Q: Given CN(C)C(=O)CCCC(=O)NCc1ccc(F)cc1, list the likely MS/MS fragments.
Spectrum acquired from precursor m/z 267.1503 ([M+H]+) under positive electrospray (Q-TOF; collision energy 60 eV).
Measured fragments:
ABUNDANT, over 30%: m/z 109.045 [C7H6F+]
LESS ABUNDANT, 5 to 30%: m/z 72.045 [C3H6NO+], 83.030, 114.092 [C6H12NO+]
CCS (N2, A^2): 165.1
